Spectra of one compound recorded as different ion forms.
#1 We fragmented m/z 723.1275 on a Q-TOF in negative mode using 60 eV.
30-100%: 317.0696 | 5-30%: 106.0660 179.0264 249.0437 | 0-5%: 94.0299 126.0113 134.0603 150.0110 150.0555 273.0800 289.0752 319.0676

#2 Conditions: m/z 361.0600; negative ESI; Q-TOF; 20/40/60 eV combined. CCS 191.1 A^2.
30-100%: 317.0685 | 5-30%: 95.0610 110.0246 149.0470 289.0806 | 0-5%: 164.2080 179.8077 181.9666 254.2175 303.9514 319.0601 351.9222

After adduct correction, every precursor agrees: 362.0674 from 723.1275 as [2M-H]-; 362.0673 from 361.0600 as [M-H]-.
{"formula": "C17H15ClN2O5", "fragments": "from the [2M-H]- precursor, 317.0696 C16H14ClN2O3-, 249.0437 C12H10ClN2O2-, 179.0264 C10H8ClO-, 150.0110 C8H5ClN-, 106.0660 C7H8N-", "name": "5-{[1-(2-chlorophenyl)-2-oxopiperidin-3-yl]carbamoyl}furan-2-carboxylic acid", "smiles": "O=C(O)c1ccc(C(=O)NC2CCCN(c3ccccc3Cl)C2=O)o1"}
